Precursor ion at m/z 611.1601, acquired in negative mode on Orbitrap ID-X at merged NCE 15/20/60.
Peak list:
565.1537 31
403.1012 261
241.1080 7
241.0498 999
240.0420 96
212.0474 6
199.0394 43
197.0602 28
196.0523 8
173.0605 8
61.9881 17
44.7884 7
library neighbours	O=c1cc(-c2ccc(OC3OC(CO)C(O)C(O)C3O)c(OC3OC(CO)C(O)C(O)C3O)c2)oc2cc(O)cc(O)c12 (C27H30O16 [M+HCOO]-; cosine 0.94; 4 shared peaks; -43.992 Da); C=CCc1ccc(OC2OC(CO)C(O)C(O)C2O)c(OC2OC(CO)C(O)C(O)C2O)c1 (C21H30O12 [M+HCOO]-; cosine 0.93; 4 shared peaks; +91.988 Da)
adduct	[M+HCOO]-
neutral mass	566.1636
formula	C26H30O14
precursor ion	C27H31O16-
class	Phenylpropanoids and polyketides / 2-arylbenzofuran flavonoids
np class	Shikimates and Phenylpropanoids; Isoflavonoids
smiles	c1(OC2OC(CO)C(O)C(O)C2O)cc(O)cc(-c2cc3ccc(OC4OC(CO)C(O)C(O)C4O)cc3o2)c1
name	Mulberroside F
reported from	Morus alba
